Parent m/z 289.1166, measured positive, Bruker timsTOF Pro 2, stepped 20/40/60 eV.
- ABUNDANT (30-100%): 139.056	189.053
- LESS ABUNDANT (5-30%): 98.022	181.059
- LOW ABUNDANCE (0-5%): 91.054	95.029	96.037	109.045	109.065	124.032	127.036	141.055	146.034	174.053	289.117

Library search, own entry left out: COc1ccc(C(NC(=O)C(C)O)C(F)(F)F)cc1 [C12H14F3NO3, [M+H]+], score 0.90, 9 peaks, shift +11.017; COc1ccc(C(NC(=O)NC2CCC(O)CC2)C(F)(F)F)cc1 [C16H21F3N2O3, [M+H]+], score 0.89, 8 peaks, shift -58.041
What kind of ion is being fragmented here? [M+H]+
Possible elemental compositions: C6H15F3N8S (+0.3 ppm), C16H17FN2S (-1.1 ppm), C13H15F3N2O2 (+2.6 ppm), C10H22ClFN2O2S (+6.5 ppm); 34 CHNOPSFCl formulas within 10 ppm
What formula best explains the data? C13H15F3N2O2
Elemental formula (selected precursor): C13H16F3N2O2+
Can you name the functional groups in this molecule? methoxy, urea, benzene ring, trifluoromethyl
Tentative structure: C=CCNC(=O)NC(c1ccc(OC)cc1)C(F)(F)F
